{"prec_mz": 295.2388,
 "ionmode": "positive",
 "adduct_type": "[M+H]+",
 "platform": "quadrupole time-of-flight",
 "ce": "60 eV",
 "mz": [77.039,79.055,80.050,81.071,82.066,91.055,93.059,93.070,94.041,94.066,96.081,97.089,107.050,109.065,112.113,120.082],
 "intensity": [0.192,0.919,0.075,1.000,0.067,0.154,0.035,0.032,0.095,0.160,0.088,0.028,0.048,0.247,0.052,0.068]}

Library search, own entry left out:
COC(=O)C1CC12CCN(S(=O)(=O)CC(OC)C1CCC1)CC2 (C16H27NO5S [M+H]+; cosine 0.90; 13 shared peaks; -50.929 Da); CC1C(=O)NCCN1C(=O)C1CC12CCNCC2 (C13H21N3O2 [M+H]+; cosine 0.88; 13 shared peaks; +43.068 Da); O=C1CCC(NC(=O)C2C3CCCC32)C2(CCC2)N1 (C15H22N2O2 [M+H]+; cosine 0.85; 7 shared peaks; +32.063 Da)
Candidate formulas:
C10H30N8S (+0.4 ppm), C17H30N2O2 (+2.7 ppm), C12H28F2N6 (-9.6 ppm); 6 CHNOPSFCl formulas within 10 ppm
Which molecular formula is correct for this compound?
C17H30N2O2
Write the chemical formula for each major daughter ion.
109.065 C7H9O+, 96.081 C6H10N+, 94.066 C6H8N+, 94.041 C6H6O+, 91.055 C7H7+, 81.071 C6H9+, 79.055 C6H7+, 77.039 C6H5+
RDBE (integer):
4
Structure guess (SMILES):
C1CNCCC12CC2C(=O)N(C)C1CC(OCC)C1(C)C
